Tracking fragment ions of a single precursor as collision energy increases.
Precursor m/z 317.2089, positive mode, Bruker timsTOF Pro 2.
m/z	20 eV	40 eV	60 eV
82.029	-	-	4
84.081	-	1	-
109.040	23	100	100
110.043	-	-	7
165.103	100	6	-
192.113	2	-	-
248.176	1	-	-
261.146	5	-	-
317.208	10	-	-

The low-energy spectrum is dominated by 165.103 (C9H13N2O+), the high-energy spectrum by 109.040 (C5H5N2O+).
adduct	[M+H]+
formula	C16H24N6O
smiles	Cc1nn(C(C)(C)C)cc1C(=O)N1CCCC(n2ccnn2)C1
name	1-(1-tert-butyl-3-methyl-1H-pyrazole-4-carbonyl)-3-(1H-1,2,3-triazol-1-yl)piperidine
